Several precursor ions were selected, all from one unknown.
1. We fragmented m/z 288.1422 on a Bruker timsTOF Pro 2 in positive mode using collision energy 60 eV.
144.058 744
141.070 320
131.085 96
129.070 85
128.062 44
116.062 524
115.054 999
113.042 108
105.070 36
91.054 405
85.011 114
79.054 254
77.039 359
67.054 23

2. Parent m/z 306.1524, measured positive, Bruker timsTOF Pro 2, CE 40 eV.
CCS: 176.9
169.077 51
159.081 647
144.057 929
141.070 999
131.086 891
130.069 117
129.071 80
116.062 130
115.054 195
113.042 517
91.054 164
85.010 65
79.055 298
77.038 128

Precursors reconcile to 305.1455 from 288.1422 as [M+H-H2O]+, 305.1451 from 306.1524 as [M+H]+.
Predicted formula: C17H23NO2S. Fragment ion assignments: from the [M+H-H2O]+ precursor, 144.058 C10H8O+; 116.062 C9H8+; 115.054 C9H7+; 91.054 C7H7+; 77.039 C6H5+. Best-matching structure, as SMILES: OC1(CNC(=O)C2CC2c2ccccc2C)CCSCC1. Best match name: N-[(4-hydroxythian-4-yl)methyl]-2-(2-methylphenyl)cyclopropane-1-carboxamide.
